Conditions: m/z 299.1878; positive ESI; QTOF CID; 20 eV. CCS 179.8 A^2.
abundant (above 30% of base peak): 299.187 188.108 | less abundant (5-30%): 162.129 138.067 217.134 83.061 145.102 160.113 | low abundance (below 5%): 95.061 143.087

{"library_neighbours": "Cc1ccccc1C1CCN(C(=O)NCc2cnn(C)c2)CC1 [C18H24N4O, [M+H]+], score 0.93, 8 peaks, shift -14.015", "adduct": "[M+H]+", "formula": "C17H22N4O", "precursor_ion": "C17H23N4O+", "groups": "urea; benzene ring; pyrrolidine; pyrazole", "smiles": "Cn1nccc1CNC(=O)N1CCC(Cc2ccccc2)C1", "name": "3-benzyl-N-[(1-methyl-1H-pyrazol-5-yl)methyl]pyrrolidine-1-carboxamide"}
